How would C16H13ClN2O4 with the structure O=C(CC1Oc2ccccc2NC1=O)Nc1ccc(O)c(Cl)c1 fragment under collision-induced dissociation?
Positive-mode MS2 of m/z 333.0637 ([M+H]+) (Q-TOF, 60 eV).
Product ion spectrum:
 Product m/z       I(rel)
-------------------------
      92.049            2
      93.033            7
     120.045          100
     148.039           10
CCS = 178.0
